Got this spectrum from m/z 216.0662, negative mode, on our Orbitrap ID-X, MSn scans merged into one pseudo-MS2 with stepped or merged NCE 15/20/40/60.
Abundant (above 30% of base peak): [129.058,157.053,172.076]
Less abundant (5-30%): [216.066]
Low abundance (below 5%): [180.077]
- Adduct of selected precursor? [M-H]-
- So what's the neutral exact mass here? 217.0739
- Label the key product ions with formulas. 172.076 C11H10NO-, 157.053 C10H7NO-, 129.058 C9H7N-
- Chemical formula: C12H11NO3
- Compute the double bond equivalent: 8
- Can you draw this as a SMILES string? COc1cccc(-c2c[nH]cc2C(=O)O)c1
